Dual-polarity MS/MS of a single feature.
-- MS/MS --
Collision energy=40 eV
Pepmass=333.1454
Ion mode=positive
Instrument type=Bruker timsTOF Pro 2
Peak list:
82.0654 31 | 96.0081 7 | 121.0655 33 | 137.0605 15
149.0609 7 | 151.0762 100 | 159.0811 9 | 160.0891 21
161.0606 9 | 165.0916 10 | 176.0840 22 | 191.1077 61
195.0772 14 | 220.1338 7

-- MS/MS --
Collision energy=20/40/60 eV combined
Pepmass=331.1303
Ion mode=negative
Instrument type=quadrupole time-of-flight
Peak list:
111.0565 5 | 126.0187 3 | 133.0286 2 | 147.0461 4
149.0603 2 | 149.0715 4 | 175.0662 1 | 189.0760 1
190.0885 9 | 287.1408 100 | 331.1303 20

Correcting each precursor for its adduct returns 332.1381 from 333.1454 as [M+H]+; 332.1376 from 331.1303 as [M-H]-.
FORMULA: C17H20N2O5
FRAGMENTS: from the [M-H]- precursor, 287.1408 C16H19N2O3-; 190.0885 C11H12NO2-; 149.0715 C8H9N2O-; 147.0461 C9H7O2-; 111.0565 C5H7N2O-
SMILES: COc1ccc(C2CCCN2Cc2nc(C(=O)O)co2)c(OC)c1
